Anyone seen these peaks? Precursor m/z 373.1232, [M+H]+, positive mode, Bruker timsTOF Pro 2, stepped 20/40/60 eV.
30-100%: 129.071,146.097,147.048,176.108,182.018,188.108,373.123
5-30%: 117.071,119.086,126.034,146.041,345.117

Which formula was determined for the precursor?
C19H19ClFN4O+
Label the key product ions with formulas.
176.108 C11H14NO+
What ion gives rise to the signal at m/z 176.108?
C11H14NO+
m/z 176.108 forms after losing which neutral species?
C8H5ClFN3
Formula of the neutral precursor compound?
C19H18ClFN4O
What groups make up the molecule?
alcohol, tertiary amine, benzene ring, aryl fluoride, aryl chloride
Annotated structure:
OCC1c2ccccc2CCN1Cc1cn(-c2ccc(F)c(Cl)c2)nn1
